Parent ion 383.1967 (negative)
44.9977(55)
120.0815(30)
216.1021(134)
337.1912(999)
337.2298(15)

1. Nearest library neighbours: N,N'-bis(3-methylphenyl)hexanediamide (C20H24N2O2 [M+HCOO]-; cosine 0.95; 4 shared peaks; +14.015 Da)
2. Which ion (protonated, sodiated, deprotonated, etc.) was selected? [M+HCOO]-
3. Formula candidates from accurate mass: C21H26N2O2 (-2.8 ppm), C12H28FN6O2P (-3.1 ppm), C14H31N2O5P (+4.3 ppm); 14 CHNOPSFCl formulas within 5 ppm
4. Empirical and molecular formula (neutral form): C21H26N2O2
5. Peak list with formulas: 337.1912 C21H25N2O2-; 216.1021 C13H14NO2-; 120.0815 C8H10N-
6. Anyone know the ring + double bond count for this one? 10
7. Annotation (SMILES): Cc1ccc(NC(=O)CCCC(=O)Nc2ccc(C)c(C)c2)cc1C
8. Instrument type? Orbitrap ID-X
9. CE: 20% (normalized)
